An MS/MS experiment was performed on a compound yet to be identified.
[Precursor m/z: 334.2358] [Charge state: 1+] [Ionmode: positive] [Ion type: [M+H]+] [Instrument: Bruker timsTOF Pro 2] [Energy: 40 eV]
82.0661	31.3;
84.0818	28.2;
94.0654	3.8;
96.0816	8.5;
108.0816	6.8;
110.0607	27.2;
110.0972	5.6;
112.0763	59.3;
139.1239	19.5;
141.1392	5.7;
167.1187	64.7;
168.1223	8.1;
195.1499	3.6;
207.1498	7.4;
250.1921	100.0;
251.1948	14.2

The [M+H]+ assignment implies a neutral mass of 334.2358 - 1.0073 = 333.2285 Da.
14 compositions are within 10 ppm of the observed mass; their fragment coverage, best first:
C16H27N7O +2.4 ppm, 87%
C18H30F3NO +1.7 ppm, 62%
C13H28FN7O2 -1.0 ppm, 60%
C14H32N5O2P -2.5 ppm, 60%
C13H31N7OS -7.7 ppm, 60%
In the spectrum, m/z 167.1187 is attributed to C9H15N2O+ from C16H27N7O, which C18H30F3NO cannot reproduce.
Note: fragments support C16H27N7O best. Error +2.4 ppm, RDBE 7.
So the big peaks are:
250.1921 C14H24N3O+, loss of C2H4N4
167.1187 C9H15N2O+, loss of C7H13N5
112.0763 C6H10NO+, loss of C10H18N6
84.0818 C5H10N+, loss of C11H18N6O
82.0661 C5H8N+, loss of C11H20N6O
Which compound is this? 2-[(2-methyl-2H-1,2,3,4-tetrazol-5-yl)methyl]-7-(1-methylpyrrolidine-3-carbonyl)-2,7-diazaspiro[4.4]nonane, C16H27N7O, SMILES CN1CCC(C(=O)N2CCC3(CCN(Cc4nnn(C)n4)C3)C2)C1.
